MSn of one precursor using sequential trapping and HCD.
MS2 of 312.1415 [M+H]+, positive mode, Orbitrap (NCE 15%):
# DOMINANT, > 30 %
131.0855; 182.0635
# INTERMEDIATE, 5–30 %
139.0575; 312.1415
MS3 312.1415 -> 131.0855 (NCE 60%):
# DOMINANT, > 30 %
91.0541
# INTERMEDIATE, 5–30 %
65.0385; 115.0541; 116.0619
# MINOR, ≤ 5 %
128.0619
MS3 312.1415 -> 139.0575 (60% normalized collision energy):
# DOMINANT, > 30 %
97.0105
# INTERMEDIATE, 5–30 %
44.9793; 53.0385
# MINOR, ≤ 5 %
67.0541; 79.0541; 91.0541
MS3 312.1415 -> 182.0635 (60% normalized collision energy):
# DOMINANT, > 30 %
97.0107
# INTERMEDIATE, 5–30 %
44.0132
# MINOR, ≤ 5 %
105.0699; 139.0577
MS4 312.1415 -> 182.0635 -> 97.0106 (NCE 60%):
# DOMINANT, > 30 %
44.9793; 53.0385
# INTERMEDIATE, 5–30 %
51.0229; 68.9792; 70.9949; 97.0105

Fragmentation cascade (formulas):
C19H22NOS+ -(C9H11NOS)-> C10H11+
C19H22NOS+ -(C11H11NO)-> C8H11S+
C19H22NOS+ -(C10H10)-> C9H12NOS+ -(C4H7NO)-> C5H5S+
So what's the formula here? C19H21NOS
Propose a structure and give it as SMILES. O=C(NC1CCCc2ccccc21)c1csc2c1CCCC2
